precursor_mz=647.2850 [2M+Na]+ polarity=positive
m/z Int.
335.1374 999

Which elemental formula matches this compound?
C18H20N2O3
Interpreted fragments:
335.1374 C18H20N2NaO3+
Instrument:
Bruker timsTOF Pro 2
Energy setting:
40 eV
CCS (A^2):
264.3
